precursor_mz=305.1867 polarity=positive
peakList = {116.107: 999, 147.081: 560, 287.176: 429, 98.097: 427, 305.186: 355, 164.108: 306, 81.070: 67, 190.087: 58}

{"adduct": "[M+H]+", "formula": "C17H24N2O3", "fragments": "287.176 C17H23N2O2+; 164.108 C10H14NO+; 147.081 C10H11O+; 116.107 C6H14NO+; 98.097 C6H12N+", "smiles": "O=C(NCCc1ccc2c(c1)CCO2)NCC1CCCC1O", "instrument": "Bruker timsTOF Pro 2", "collision_energy": "20 eV", "ccs": "165.7"}
